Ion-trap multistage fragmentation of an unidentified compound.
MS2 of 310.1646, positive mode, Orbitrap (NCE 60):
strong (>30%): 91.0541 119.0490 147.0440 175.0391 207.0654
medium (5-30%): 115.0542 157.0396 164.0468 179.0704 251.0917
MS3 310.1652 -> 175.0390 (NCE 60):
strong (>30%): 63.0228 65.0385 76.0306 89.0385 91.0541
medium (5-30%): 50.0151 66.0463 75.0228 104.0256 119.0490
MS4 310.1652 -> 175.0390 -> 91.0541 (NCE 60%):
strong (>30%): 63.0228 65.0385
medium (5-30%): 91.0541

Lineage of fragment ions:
C16H24NO5+ -(C6H17NO2)-> C10H7O3+ -(C3O3)-> C7H7+
Q: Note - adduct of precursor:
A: [M]+
Q: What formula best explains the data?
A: C16H24NO5+
Q: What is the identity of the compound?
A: sinapine iodide
Q: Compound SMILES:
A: COc1cc(C=CC(=O)OCC[N+](C)(C)C)cc(OC)c1O
Q: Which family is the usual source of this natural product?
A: Brassicaceae
